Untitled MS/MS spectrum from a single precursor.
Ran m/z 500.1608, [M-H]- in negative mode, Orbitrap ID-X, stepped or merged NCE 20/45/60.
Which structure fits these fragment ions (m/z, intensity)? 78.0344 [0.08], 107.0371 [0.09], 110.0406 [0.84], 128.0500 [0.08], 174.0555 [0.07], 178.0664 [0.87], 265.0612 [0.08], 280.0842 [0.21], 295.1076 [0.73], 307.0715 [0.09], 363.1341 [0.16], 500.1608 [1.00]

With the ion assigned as [M-H]-, the free molecule has mass 500.1608 + 1.0073 = 501.1681.
How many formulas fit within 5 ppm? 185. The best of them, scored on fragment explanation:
C21H29F2N5O3S2 +0.2 ppm, 100%
C21H21F2N9O4 -0.8 ppm, 100%
C28H24FN3O5 -3.8 ppm, 100%
C28H24FN3O5 and C21H21F2N9O4 explain the fragments about equally well. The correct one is C28H24FN3O5 (-3.8 ppm, RDBE 18).
How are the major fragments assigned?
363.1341 C21H19N2O4-, loss of C7H4FNO
295.1076 C17H15N2O3-, loss of C11H8FNO2
280.0842 C16H12N2O3-, loss of C12H11FNO2
110.0406 C6H5FN-, loss of C22H18N2O5
107.0371 C6H5NO-, loss of C22H18FN2O4
Fragmentation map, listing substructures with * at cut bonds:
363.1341 *C1(C(=O)Nc2ccc(Oc3ccnc4cc(OC)c(OC)cc34)cc2)CC1
295.1076 *Nc1ccc(Oc2ccnc3cc(OC)c(OC)cc23)cc1
110.0406 *Nc1ccc(F)cc1
107.0371 *Nc1ccc(O*)cc1
What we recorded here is Cabozantinib, with formula C28H24FN3O5 and SMILES COc1cc2nccc(Oc3ccc(NC(=O)C4(C(=O)Nc5ccc(F)cc5)CC4)cc3)c2cc1OC.
State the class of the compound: Organic oxygen compounds > Organooxygen compounds > Ethers
